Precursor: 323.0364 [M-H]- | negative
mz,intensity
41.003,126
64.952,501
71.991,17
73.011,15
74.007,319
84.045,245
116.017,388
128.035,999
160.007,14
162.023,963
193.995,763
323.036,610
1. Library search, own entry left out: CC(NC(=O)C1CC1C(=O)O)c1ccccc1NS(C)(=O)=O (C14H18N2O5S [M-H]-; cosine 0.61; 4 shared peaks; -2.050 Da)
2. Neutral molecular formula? C10H16N2O6S2
3. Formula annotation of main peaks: 193.995 C5H8NO3S2-; 162.023 C5H8NO3S-; 128.035 C5H6NO3-; 116.017 C4H6NOS-; 84.045 C4H6NO-; 74.007 C2H4NS-; 64.952 HS2-; 41.003 C2HO-
4. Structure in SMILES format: CC(=O)NC(CSSCC(NC(C)=O)C(=O)O)C(=O)O
5. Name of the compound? N,N'-Diacetyl-L-cystine
6. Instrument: Orbitrap ID-X
7. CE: stepped or merged NCE 15/20/60
